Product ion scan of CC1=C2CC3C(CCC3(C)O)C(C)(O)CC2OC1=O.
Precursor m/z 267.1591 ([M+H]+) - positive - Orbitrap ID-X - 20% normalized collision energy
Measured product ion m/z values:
{145.1009[0.021](C11H13+) 173.0961[0.025](C12H13O+) 175.0753[0.022](C11H11O2+) 185.1324[0.048](C14H17+) 189.1273[0.031](C13H17O+) 203.1429[0.077](C14H19O+) 205.1224[0.028](C13H17O2+) 213.1274[0.119](C15H17O+) 231.1379[1.000](C15H19O2+) 249.1485[0.186](C15H21O3+) 267.1590[0.287](C15H23O4+)}
